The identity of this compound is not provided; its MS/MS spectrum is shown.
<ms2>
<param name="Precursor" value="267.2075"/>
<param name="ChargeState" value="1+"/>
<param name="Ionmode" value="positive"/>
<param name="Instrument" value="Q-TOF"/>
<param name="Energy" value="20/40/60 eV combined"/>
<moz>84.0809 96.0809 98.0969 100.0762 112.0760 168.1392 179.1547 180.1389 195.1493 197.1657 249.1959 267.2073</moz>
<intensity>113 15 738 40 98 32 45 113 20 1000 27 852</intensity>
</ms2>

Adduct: [M+H]+. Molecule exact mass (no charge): 266.1994. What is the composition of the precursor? C15H27N2O2+. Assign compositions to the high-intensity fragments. 197.1657 C11H21N2O+, 98.0969 C6H12N+, 84.0809 C5H10N+. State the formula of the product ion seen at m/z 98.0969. C6H12N+. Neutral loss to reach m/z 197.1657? C4H6O. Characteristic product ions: 84.0809 = tetrahydropyridinium (piperidine type). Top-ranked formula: C15H26N2O2. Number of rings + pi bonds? 4. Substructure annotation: amide; lactam; piperidine. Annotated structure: CC(C)C(=O)N1CCC(CN2CCCCC2=O)CC1. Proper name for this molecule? 1-{[1-(2-methylpropanoyl)piperidin-4-yl]methyl}piperidin-2-one.
